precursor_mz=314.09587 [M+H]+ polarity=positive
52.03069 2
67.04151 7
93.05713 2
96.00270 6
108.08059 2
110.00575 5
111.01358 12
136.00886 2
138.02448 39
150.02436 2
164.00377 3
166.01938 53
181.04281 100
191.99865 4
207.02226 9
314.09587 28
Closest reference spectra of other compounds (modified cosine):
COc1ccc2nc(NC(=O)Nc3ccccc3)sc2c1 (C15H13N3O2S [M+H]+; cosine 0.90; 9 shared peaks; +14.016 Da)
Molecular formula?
C16H15N3O2S
Which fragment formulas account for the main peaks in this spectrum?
181.04281 C8H9N2OS+; 166.01938 C7H6N2OS+; 138.02448 C6H6N2S+
Which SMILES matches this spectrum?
c1ccc(C)cc1NC(=O)Nc1nc2ccc(OC)cc2s1
Instrument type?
Orbitrap ID-X, MSn scans merged into one pseudo-MS2
CE:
stepped or merged NCE 15/20/30/40/60
